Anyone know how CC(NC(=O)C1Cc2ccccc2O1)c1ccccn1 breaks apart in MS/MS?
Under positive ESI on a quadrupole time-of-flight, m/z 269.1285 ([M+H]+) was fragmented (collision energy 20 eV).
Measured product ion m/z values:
106.065[100]; 119.049[10]; 123.092[7]; 133.077[2]; 164.071[3]; 251.118[9]; 269.129[98]
CCS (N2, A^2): 162.0
